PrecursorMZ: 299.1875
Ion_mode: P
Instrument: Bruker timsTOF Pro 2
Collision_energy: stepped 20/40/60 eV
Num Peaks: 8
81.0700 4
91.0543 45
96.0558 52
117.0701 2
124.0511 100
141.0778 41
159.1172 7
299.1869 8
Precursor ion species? [M+H]+. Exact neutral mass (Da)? 298.1794. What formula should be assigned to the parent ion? C17H23N4O+. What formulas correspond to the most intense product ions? 159.1172 C12H15+; 141.0778 C5H9N4O+; 124.0511 C5H6N3O+; 96.0558 C4H6N3+; 91.0543 C7H7+; 81.0700 C6H9+. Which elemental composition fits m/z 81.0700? C6H9+. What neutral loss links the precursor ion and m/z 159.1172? C5H8N4O. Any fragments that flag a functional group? 91.0543 = benzyl/tropylium. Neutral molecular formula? C17H22N4O. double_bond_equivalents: 9. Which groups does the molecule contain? amide, benzene ring. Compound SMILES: O=C(CCc1nnc[nH]1)NC1(Cc2ccccc2)CCCC1.
